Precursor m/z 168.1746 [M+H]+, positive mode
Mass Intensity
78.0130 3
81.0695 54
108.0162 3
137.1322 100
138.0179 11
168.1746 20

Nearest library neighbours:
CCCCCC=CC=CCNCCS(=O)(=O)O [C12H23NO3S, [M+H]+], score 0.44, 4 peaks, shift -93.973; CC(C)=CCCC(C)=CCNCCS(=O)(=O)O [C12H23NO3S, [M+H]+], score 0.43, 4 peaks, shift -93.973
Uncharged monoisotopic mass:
167.1674
Which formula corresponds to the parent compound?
C11H21N
Composition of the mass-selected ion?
C11H22N+
Product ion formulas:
137.1322 C10H17+; 81.0695 C6H9+
In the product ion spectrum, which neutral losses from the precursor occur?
CH5N (methylamine) to 137.1322
Anyone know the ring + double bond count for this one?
2
Molecule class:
Lipids and lipid-like molecules > Prenol lipids > Monoterpenoids
Predicted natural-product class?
Terpenoids; Monoterpenoids
Which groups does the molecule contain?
secondary amine
Structure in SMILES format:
CNC1(C)C2CCC(C2)C1(C)C
Assigned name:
N,2,3,3-tetramethylbicyclo[2.2.1]heptan-2-amine
Literature-reported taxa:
Wettsteinia inversa
Instrument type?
Orbitrap ID-X
Collision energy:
NCE 15%
